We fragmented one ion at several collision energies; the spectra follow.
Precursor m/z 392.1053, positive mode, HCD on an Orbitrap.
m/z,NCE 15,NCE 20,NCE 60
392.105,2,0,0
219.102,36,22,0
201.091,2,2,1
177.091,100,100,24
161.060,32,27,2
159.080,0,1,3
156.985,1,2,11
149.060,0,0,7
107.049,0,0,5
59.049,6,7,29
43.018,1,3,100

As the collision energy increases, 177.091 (C11H13O2+) gives way to 43.018 (C2H3O+) as the dominant ion.
1. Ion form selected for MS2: [M+H]+
2. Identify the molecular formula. C20H19ClFNO4
3. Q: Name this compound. Tonabersat
4. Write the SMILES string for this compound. CC(=O)c1ccc2c(c1)C(NC(=O)c1ccc(F)c(Cl)c1)C(O)C(C)(C)O2
